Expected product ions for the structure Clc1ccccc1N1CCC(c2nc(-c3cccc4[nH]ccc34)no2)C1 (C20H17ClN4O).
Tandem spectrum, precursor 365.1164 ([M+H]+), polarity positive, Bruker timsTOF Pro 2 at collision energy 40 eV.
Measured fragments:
111.0000(4) = C6H4Cl+;138.0107(36) = C7H5ClN+;140.0265(14) = C7H7ClN+;144.0806(4) = C10H10N+;145.0889(4) = C10H11N+;156.0560(5) = C9H6N3+;170.0718(4) = C10H8N3+;178.0422(14) = C10H9ClN+;180.0577(100) = C10H11ClN+;190.0423(5);206.0373(7);208.0527(6).
